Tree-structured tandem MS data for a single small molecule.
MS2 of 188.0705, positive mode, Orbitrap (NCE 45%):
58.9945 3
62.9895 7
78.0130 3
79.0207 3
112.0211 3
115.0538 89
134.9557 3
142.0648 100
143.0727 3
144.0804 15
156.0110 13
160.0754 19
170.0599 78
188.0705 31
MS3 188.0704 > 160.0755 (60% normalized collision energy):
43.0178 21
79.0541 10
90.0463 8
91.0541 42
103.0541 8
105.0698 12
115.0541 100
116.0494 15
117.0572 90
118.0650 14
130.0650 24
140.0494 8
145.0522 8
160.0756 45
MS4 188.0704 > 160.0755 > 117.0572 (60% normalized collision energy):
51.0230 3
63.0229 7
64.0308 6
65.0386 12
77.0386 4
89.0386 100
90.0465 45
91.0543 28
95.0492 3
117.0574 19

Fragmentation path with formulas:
C11H10NO2+ -(CO)-> C10H10NO+ -(C2H3O)-> C8H7N+
{"adduct": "[M+H]+", "formula": "C11H9NO2", "smiles": "Cc1c(C(=O)O)cnc2ccccc12"}
